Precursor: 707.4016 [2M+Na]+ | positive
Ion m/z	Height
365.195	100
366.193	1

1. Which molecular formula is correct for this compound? C19H26N4O2
2. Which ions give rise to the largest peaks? 365.195 C19H26N4NaO2+
3. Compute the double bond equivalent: 9
4. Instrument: Bruker timsTOF Pro 2
5. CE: 20/40/60 eV combined
6. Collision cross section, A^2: 268.8
